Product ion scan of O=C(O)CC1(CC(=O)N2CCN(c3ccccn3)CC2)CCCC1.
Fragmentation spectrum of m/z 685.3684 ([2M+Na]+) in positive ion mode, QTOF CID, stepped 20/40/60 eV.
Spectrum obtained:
{"moz": [186.102, 191.069, 264.103, 314.187, 354.180], "abundance": [69, 64, 122, 53, 999]}
Ion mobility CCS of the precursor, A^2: 264.3
